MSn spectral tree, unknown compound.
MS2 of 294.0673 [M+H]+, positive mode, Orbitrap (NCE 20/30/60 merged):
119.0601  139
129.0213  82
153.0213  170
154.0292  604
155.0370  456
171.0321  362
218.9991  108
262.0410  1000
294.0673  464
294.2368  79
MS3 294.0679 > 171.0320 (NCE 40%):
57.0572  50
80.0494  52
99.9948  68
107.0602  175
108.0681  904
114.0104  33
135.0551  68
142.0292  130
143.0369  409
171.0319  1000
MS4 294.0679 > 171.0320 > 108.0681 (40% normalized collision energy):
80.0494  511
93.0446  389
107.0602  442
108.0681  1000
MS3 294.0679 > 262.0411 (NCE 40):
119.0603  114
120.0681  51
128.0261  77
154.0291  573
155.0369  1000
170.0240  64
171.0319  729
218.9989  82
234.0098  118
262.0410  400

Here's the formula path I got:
C10H17ClN3O3S+ -(CH4O)-> C9H13ClN3O2S+
Identify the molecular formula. C10H16ClN3O3S. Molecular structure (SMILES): CCNc1ncc(S(=O)(=O)NCCOC)cc1Cl.
